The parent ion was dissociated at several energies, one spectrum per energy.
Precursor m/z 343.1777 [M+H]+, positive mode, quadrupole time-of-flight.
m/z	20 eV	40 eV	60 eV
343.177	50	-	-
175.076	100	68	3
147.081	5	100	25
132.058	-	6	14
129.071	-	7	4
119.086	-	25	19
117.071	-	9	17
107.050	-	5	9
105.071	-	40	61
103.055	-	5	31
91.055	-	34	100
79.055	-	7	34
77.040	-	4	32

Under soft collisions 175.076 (C11H11O2+) leads; under hard collisions 91.055 (C7H7+) leads.
Interpreted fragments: 175.076 C11H11O2+, 147.081 C10H11O+, 132.058 C7H6N3+, 119.086 C9H11+, 117.071 C9H9+, 105.071 C8H9+, 103.055 C8H7+, 91.055 C7H7+
Anyone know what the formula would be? C18H22N4O3
Resolved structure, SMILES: Cn1cnnc1C1CN(C(=O)c2cc(C3CC3)oc2C2CC2)CCO1
